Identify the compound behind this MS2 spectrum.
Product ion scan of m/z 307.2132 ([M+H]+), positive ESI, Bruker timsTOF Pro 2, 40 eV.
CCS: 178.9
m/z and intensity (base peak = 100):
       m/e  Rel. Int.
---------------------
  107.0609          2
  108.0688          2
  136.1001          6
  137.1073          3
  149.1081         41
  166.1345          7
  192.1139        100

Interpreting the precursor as [M+H]+ gives M = 307.2132 - 1.0073, i.e. 306.2059 Da.
Of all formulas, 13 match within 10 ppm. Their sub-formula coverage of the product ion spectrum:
C9H26N10S -1.1 ppm, 9%
C16H26N4O2 +1.1 ppm, 98%
C9H23FN10O +6.2 ppm, 71%
C12H22N10 +9.9 ppm, 36%
C16H26N4O2 explains the most fragment signal, so it is taken as the formula (+1.1 ppm, 6 rings plus double bonds).
Main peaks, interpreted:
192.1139 C10H14N3O+, loss of C6H13NO
166.1345 C9H16N3+, loss of C7H11NO2
149.1081 C9H13N2+, loss of C7H14N2O2
137.1073 C8H13N2+, loss of C8H14N2O2
136.1001 C8H12N2+, loss of C8H15N2O2
Putative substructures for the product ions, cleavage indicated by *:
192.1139 *C(=O)NCCc1cn2c(n1)CCCC2
166.1345 *NCCc1cn2c(n1)CCCC2
149.1081 *CCc1cn2c(n1)CCCC2
137.1073 *Cc1cn2c(n1)CCCC2
Hence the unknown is COC1(CNC(=O)NCCc2cn3c(n2)CCCC3)CCC1, corresponding to C16H26N4O2.
